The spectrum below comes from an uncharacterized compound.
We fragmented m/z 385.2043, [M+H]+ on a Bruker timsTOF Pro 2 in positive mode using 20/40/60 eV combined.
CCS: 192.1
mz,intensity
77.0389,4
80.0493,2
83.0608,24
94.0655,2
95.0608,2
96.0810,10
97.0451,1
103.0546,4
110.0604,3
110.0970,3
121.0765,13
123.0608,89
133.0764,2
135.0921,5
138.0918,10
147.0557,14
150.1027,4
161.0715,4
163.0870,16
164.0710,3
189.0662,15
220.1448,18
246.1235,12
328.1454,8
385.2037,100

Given [M+H]+, one obtains M = 385.2043 - 1.0073 = 384.1970 Da.
Entry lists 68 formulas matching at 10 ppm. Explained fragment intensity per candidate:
C14H25FN10S +0.5 ppm, 97%
C21H25FN4O2 +2.3 ppm, 97%
C16H26ClFN8 +4.5 ppm, 100%
C14H22F2N10O +6.3 ppm, 100%
Candidates C21H25FN4O2 and C16H26ClFN8 explain the spectrum equally; C21H25FN4O2 is correct (+2.3 ppm, RDBE 11).
Fragment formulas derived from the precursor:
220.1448 C12H18N3O+, loss of C9H8FNO
189.0662 C10H9N2O2+, loss of C11H17FN2
163.0870 C9H11N2O+, loss of C12H15FN2O
147.0557 C8H7N2O+, loss of C13H19FN2O
123.0608 C8H8F+, loss of C13H18N4O2
121.0765 C7H9N2+, loss of C14H17FN2O2
83.0608 C4H7N2+, loss of C17H19FN2O2
Bond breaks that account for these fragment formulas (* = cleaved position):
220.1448 *C1CCC(=O)N(C2CC2)C1c1ccnn1C
123.0608 *Cc1ccc(F)c(C)c1
83.0608 *c1ccnn1C
The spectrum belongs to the C21H25FN4O2 compound Cc1cc(CNC(=O)C2CCC(=O)N(C3CC3)C2c2ccnn2C)ccc1F.
